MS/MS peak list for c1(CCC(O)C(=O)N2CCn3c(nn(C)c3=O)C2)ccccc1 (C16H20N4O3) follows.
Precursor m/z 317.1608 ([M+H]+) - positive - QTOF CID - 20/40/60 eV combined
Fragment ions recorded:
dominant (>30%)	317.161, 155.093, 112.051, 91.054
intermediate (5-30%)	299.150, 186.091, 181.072, 153.078, 140.082, 126.067, 117.070, 115.055
minor (<5%)	271.155, 158.097, 138.067, 127.055, 114.067, 97.040, 69.044, 65.039
